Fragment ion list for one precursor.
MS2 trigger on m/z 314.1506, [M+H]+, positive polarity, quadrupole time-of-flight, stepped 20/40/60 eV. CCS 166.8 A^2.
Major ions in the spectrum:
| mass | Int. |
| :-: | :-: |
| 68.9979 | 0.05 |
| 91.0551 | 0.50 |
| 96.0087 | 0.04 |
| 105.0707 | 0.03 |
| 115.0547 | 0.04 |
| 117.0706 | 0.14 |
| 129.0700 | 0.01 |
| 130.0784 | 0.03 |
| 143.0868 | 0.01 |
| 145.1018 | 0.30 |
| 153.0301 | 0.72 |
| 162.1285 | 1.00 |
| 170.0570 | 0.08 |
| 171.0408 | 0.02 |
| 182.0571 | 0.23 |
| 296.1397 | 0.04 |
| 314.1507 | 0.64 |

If [M+H]+ is correct, the neutral compound is 314.1506 - 1.0073 = 313.1433 Da.
35 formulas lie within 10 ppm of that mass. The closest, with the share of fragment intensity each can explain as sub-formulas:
C10H25ClN5O2P -0.4 ppm, 73%
C14H20FN3O4 -1.5 ppm, 99%
C17H19N3O3 +2.2 ppm, 99%
C15H21F2N3S +2.9 ppm, 95%
C14H23N3O3S -8.6 ppm, 98%
Fragment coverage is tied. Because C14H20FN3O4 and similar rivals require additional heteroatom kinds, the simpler C17H19N3O3 is chosen (+2.2 ppm; RDBE 10).
Peak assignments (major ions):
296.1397 C17H18N3O2+, loss of water (H2O)
182.0571 C7H8N3O3+, loss of C10H12
170.0570 C6H8N3O3+, loss of C11H12
162.1285 C11H16N+, loss of C6H4N2O3
153.0301 C6H5N2O3+, loss of C11H15N
145.1018 C11H13+, loss of C6H7N3O3
117.0706 C9H9+, loss of C8H11N3O3
115.0547 C9H7+, loss of C8H13N3O3
91.0551 C7H7+, loss of C10H13N3O3; benzyl/tropylium
All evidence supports C17H19N3O3 with the connectivity Cn1c(=O)[nH]cc(C(=O)N2CCCC2Cc2ccccc2)c1=O.
Stereochemistry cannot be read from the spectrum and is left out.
